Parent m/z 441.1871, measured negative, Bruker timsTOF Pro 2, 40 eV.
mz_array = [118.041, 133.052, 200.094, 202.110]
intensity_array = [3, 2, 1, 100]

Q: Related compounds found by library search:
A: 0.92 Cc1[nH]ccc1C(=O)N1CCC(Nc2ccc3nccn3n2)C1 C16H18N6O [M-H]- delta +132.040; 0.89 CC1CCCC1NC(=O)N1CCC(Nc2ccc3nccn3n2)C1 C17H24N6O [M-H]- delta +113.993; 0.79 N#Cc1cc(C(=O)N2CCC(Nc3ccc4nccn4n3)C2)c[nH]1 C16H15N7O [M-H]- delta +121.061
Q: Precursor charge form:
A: [M+HCOO]-
Q: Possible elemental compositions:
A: C18H23F3N6O (+0.9 ppm), C11H28F3N6O4P (+6.9 ppm), C15H27ClF2N6O2 (+9.3 ppm); 90 CHNOPSFCl formulas within 10 ppm
Q: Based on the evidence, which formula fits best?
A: C18H23F3N6O
Q: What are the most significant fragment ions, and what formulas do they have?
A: 202.110 C10H12N5-
Q: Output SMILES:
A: O=C(NC(C1CCCC1)C(F)(F)F)N1CCC(Nc2ccc3nccn3n2)C1
